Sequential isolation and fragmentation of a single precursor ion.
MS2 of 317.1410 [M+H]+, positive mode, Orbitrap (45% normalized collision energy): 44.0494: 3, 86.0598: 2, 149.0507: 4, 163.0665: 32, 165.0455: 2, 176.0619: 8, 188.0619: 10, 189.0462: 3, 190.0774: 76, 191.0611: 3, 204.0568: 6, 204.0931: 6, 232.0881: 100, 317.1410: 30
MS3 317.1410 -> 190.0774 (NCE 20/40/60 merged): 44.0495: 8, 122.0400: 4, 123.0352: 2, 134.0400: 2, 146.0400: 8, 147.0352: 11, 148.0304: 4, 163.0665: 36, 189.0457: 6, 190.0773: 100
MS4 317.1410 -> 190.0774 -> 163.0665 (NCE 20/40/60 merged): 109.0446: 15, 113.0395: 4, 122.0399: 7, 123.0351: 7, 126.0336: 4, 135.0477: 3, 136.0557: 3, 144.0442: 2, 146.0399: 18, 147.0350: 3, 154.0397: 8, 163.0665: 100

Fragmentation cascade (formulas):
C16H18FN4O2+ -(C6H9NO2)-> C10H9FN3+ -(CHN)-> C9H8FN2+
{"formula": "C16H17FN4O2", "smiles": "O=C(NC1CC1)C1CN(c2ncnc3ccc(F)cc23)CCO1"}
